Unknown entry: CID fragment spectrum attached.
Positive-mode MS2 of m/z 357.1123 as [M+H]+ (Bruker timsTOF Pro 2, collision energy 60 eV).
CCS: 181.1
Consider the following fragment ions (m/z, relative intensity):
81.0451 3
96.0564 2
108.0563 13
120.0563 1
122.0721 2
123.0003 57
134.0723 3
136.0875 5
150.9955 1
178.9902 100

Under [M+H]+, neutral M equals 357.1123 - 1.0073 = 356.1050 Da.
10 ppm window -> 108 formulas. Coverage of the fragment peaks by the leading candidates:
C11H17ClN10S +0.9 ppm, 100%
C16H16N6O2S -1.5 ppm, 100%
C13H14F2N6O4 +1.6 ppm, 100%
C18H17ClN4O2 +2.9 ppm, 100%
C18H17ClN4O2 and C11H17ClN10S explain the fragments about equally well. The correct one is C18H17ClN4O2 (+2.9 ppm, RDBE 12).
Fragment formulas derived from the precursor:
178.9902 C9H4ClO2+, loss of C9H14N4
136.0875 C7H10N3+, loss of C11H8ClNO2
123.0003 C7H4Cl+, loss of C11H14N4O2
108.0563 C5H6N3+, loss of C13H12ClNO2
Fragmentation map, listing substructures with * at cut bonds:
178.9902 *C(=O)c1cc2cc(Cl)ccc2o1
Spectrum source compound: O=C(c1cc2cc(Cl)ccc2o1)N1CCCN(c2cccnn2)CC1, C18H17ClN4O2.
